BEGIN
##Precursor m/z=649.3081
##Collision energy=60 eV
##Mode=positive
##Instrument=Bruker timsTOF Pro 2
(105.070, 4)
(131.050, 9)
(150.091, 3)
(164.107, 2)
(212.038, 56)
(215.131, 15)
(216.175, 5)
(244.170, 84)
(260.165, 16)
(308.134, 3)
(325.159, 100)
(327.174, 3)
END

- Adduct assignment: [2M+H]+
- Neutral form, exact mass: 324.1508
- Candidate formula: C16H24N2O3S
- Formula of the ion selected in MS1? C32H49N4O6S2+
- Proposed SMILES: CCC1CCCCN1C(=O)c1cc(S(N)(=O)=O)c(C)cc1C
